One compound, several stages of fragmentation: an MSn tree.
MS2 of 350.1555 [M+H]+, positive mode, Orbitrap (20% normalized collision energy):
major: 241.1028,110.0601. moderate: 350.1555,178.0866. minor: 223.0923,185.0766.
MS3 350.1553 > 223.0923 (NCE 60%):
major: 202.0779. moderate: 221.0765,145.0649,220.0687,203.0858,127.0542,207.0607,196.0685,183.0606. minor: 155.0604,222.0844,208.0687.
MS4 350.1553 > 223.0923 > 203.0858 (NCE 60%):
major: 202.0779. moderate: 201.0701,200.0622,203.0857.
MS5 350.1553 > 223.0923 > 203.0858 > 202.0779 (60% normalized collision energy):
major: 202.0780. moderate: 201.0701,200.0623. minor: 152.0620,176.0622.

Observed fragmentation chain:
C22H21FNO2+ -(C6H9NO2)-> C16H12F+ -(FH)-> C16H11+ -(H)-> C16H10+
Formula: C22H20FNO2
Smiles: O=C(CCCc1ccc(-c2ccccc2F)cc1)Nc1ccc(O)cc1
Name: CMPD1
